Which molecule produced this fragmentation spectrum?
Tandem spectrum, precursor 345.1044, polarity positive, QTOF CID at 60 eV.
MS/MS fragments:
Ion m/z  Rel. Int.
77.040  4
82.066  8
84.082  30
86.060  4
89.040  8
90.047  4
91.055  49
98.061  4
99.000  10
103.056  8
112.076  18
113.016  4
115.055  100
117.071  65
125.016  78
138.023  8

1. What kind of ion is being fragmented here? [M+H]+
2. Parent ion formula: C15H22ClN2O3S+
3. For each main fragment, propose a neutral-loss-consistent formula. 117.071 C9H9+, 115.055 C9H7+, 91.055 C7H7+
4. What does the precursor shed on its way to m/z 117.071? C6H13ClN2O3S
5. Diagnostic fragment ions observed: 91.055 = benzyl/tropylium, 84.082 = tetrahydropyridinium (piperidine type), 77.040 = phenyl
6. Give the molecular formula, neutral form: C15H21ClN2O3S
7. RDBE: 6
8. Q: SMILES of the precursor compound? CC(C)c1ccc(Cl)c(S(=O)(=O)NC2CCC(=O)N(C)C2)c1
